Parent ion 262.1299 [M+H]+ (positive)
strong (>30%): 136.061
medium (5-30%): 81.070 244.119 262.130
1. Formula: C12H15N5O2
2. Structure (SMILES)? O=C(O)C1CCC(Nc2nccn3cnnc23)CC1
3. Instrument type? Orbitrap ID-X
4. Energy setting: NCE 30
